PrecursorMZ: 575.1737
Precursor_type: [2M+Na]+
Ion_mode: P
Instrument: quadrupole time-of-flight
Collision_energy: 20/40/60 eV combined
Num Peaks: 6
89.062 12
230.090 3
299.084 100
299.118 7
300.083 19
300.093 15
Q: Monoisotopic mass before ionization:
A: 276.0932
Q: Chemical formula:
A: C14H16N2O2S
Q: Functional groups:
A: amide; piperidine; furan; thiazole
Q: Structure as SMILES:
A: Cc1csc(C2CCCN(C(=O)c3ccoc3)C2)n1
